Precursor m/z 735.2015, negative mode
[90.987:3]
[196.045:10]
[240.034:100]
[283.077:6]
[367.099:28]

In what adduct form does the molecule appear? [2M-H]-. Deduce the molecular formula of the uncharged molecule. C16H20N2O6S. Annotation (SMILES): C1CN(c2ccc(C(=O)N3CCOC(CC(=O)O)C3)cc2)S(=O)(=O)C1. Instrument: Bruker timsTOF Pro 2. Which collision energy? 60 eV. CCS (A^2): 250.3.
